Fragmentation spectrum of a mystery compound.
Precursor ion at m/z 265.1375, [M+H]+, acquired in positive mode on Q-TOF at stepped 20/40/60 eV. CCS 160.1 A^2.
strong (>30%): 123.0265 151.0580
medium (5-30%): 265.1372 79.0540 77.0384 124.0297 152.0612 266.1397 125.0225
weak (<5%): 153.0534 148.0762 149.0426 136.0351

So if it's [M+H]+, the molecule itself is 265.1375 - 1.0073 = 264.1302 Da.
Accurate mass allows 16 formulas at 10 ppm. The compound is C14H20N2OS (+2.2 ppm, 6 rings plus double bonds).
Interpreting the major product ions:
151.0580 C9H11S+, loss of C5H10N2O
123.0265 C7H7S+, loss of C7H14N2O
79.0540 C6H7+, loss of C8H14N2OS
77.0384 C6H5+, loss of C8H16N2OS; phenyl
Fragment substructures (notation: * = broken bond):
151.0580 *CCSc1ccc(C)cc1
123.0265 *Sc1ccc(C)cc1
79.0540 *c1ccc(*)cc1
77.0384 *c1ccc(*)cc1
Identified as Cc1ccc(SCCNC(=O)NCC2CC2)cc1 (molecular formula C14H20N2OS).
